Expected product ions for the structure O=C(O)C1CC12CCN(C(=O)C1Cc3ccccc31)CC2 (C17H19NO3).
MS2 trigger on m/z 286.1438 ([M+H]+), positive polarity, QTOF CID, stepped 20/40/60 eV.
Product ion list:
INTENSE, 30-100%: 105.070 [C8H9+] 258.149 [C16H20NO2+] 286.144 [C17H20NO3+]. MODERATE, 5-30%: 77.039 [C6H5+] 103.055 [C8H7+] 154.086 [C8H12NO2+] 160.076 [C10H10NO+] 268.133 [C17H18NO2+].
